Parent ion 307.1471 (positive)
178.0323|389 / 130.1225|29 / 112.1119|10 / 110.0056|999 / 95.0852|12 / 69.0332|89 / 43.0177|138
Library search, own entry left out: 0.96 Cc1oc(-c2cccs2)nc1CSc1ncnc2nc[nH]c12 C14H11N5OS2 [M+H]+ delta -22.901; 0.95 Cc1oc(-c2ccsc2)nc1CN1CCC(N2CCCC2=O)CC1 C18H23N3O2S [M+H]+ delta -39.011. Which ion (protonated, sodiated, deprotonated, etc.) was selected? [M+H]+. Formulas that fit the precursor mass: C14H24FO4P (+0.7 ppm), C16H22N2O2S (-1.2 ppm), C14H16F2N6 (-2.0 ppm), C9H19FN8OS (+3.8 ppm); 15 CHNOPSFCl formulas within 5 ppm. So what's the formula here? C16H22N2O2S. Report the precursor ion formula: C16H23N2O2S+. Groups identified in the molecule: alcohol, tertiary amine, piperidine, thiophene. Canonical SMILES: Cc1oc(-c2cccs2)nc1CN1CCCC(CCO)C1. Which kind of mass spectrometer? Orbitrap ID-X. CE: 60% (normalized).
